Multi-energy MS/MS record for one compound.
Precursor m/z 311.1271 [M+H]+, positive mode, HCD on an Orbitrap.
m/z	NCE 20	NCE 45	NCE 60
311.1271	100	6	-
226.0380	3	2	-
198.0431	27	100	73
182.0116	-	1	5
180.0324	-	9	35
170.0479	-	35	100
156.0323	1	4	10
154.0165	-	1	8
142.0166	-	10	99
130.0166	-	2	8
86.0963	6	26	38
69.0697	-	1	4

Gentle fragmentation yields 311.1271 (C14H20ClN4O2+) as the main ion, while stronger fragmentation makes 170.0479 (C7H9ClN3+) the main ion.
{"formula": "C14H19ClN4O2", "smiles": "O=C(C1CN(c2ncc(Cl)cn2)CCO1)N1CCCCC1"}
